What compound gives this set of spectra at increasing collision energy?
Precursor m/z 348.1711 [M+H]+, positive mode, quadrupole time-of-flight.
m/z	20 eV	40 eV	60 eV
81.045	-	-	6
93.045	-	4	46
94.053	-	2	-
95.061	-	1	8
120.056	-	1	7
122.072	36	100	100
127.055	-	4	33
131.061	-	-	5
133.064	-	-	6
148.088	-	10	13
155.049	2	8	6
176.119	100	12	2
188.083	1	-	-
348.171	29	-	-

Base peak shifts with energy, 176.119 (C10H14N3+) first, then 122.072 (C6H8N3+) at the top of the ramp.
formula	C21H21N3O2
smiles	O=C(Nc1cccnc1N1CCC(O)CC1)c1ccc2ccccc2c1
